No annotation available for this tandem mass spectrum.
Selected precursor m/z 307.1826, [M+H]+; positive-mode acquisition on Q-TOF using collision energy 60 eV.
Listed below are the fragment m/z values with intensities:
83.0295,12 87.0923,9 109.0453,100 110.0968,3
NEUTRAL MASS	306.1744
PRECURSOR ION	C17H24FN2O2+
FRAGMENTS	110.0968 C7H12N+; 109.0453 C7H6F+; 87.0923 C4H11N2+
FORMULA	C17H23FN2O2
RDBE	7
GROUPS	amide, alcohol, tertiary amine, benzene ring, piperazine, aryl fluoride
SMILES	O=C(Cc1cccc(F)c1)N1CCN(C2CCCC2O)CC1
